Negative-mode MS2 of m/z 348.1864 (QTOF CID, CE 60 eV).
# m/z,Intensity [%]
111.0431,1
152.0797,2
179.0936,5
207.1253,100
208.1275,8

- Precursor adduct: [M-H]-
- Suggest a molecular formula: C17H27N5OS
- Can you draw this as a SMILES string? CN1C2CCC1CN(C(=O)Nc1nnc(CC3CCCC3)s1)CC2
